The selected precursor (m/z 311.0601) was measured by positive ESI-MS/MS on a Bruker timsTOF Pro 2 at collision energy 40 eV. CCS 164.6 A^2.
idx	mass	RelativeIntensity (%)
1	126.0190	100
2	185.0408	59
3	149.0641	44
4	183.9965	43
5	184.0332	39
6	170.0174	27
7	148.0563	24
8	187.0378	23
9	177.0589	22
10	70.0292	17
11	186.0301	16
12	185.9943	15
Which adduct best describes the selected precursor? [M+H]+
Neutral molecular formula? C14H12ClFN2O3
Number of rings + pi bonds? 9
What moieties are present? amide, methoxy, benzene ring, aryl fluoride, aryl chloride
Elucidated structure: c1(C(=O)N2CCCc3cc(Cl)cc(F)c32)cc(OC)no1
Compound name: 6-chloro-8-fluoro-1-(3-methoxy-1,2-oxazole-5-carbonyl)-1,2,3,4-tetrahydroquinoline
